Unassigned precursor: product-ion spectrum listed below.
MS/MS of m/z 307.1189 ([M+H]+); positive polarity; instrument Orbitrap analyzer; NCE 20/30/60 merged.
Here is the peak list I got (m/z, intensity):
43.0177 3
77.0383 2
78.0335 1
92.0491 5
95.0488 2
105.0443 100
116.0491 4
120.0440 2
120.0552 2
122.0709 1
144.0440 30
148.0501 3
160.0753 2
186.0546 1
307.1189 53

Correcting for [M+H]+, the parent compound comes out at 307.1189 - 1.0073 = 306.1116 Da.
Q: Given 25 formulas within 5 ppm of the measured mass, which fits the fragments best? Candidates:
C17H14N4O2 -0.2 ppm, 100%
C8H16FN8O2P -0.5 ppm, 100%
C14H15FN4O3 -3.9 ppm, 100%
C10H11FN10O +4.9 ppm, 99%
Equal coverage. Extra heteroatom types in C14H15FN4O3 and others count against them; C17H14N4O2 stands (-0.2 ppm, RDBE 13).
So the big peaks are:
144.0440 C9H6NO+, loss of C8H9N3O
116.0491 C8H6N+, loss of C9H9N3O2
105.0443 C6H5N2+, loss of C11H10N2O2
Cleaved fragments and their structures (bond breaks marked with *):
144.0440 *c1onc(-c2ccccc2)c1*
105.0443 *N=Cc1ccncc1
The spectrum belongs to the C17H14N4O2 compound C(=NNC(=O)c1c(-c2ccccc2)noc1C)c1ccncc1.
